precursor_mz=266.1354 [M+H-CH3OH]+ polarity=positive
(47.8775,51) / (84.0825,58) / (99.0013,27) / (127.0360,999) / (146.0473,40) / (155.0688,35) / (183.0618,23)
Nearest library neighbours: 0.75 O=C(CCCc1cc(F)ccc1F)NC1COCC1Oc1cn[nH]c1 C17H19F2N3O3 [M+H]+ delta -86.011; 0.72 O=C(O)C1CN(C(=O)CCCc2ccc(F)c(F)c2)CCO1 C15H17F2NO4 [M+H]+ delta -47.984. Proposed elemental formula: C16H21F2NO2. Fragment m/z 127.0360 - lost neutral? C8H13NO. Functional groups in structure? amide, methoxy, benzene ring, aryl fluoride. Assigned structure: COCC1CCC1NC(=O)CCCc1cc(F)ccc1F. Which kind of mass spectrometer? Bruker timsTOF Pro 2. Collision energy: 40 eV. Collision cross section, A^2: 155.5.
